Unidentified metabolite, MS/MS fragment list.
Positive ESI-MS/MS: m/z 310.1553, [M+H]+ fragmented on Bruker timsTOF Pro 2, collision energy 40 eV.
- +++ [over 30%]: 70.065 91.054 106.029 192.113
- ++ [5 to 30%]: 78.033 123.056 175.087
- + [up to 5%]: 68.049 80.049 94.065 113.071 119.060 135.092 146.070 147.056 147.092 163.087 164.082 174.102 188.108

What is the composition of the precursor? C18H20N3O2+
Fragment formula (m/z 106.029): C6H4NO+
Interpret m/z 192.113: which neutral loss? C8H6O
Peaks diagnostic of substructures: 91.054 = benzyl/tropylium, 70.065 = pyrrolinium (proline/pyrrolidine immonium)
What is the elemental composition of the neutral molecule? C18H19N3O2
Substance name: N-[1-(2-phenylacetyl)pyrrolidin-3-yl]pyridine-4-carboxamide
Which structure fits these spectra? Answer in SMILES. O=C(NC1CCN(C(=O)Cc2ccccc2)C1)c1ccncc1
